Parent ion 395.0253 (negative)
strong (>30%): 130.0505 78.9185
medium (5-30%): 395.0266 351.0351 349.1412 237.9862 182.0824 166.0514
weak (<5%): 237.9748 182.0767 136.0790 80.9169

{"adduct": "[M-H]-", "formula": "C16H17BrN2O5", "fragments": "351.0351 C15H16BrN2O3-, 237.9862 C10H9BrNO-, 166.0514 C8H8NO3-, 130.0505 C5H8NO3-, 78.9185 Br-", "diagnostic_ions": "78.9185 = bromide", "smiles": "O=C(O)C1COCCN1C(=O)C1CCN(c2ccccc2Br)C1=O", "instrument": "Bruker timsTOF Pro 2", "collision_energy": "20/40/60 eV combined", "ccs": "196.1"}
